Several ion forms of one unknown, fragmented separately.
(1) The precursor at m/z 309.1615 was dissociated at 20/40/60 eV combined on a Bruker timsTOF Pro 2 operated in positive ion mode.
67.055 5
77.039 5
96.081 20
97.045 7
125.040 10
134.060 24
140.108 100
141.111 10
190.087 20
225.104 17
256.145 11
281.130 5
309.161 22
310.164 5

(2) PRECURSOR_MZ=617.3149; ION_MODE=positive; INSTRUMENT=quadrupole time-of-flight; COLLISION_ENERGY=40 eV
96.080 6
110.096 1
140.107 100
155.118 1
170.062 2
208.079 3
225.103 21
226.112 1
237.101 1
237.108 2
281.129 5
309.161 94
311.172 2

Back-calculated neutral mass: 308.1542 from 309.1615 as [M+H]+; 308.1538 from 617.3149 as [2M+H]+.
FORMULA	C16H21FN2O3
FRAGMENTS	from the [M+H]+ precursor, 225.104 C11H14FN2O2+; 140.108 C8H14NO+; 134.060 C8H8NO+; 125.040 C7H6FO+; 96.081 C6H10N+
NAME	2-(2-fluorophenoxy)-1-{3-[(oxan-4-yl)amino]azetidin-1-yl}ethan-1-one
SMILES	O=C(COc1ccccc1F)N1CC(NC2CCOCC2)C1
